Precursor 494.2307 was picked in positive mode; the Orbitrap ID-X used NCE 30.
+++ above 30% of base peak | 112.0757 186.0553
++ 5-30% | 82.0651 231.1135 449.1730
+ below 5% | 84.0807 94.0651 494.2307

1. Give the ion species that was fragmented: [M+H]+
2. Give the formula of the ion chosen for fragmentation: C28H28N7O2+
3. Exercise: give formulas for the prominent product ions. 231.1135 C13H15N2O2+; 186.0553 C11H8NO2+; 112.0757 C6H10NO+
4. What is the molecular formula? C28H27N7O2
5. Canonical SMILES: N(C(=O)c1cccc(NC(=O)C=CCN(C)C)c1)c1ccc(Nc2nccc(-c3cccnc3)n2)cc1
6. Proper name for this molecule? JNK-IN-7
